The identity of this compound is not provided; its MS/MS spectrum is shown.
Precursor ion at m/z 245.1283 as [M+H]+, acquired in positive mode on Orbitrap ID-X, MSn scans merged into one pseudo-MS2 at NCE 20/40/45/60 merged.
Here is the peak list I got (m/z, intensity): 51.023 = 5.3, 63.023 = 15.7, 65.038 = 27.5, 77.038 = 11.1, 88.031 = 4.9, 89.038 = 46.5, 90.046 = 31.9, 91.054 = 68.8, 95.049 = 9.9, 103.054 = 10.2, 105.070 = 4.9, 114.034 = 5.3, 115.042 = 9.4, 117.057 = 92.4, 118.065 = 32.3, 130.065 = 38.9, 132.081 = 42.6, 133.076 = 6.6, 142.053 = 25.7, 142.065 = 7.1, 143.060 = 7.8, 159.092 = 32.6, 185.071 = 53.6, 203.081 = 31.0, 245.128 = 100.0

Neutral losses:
C3H6 (propene) to 203.081
Elemental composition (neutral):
C14H16N2O2
What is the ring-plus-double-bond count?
8
Moieties:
carboxylic acid, benzene ring, pyrazole
SMILES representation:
O=C(O)c1cnn(-c2ccccc2C)c1C(C)C
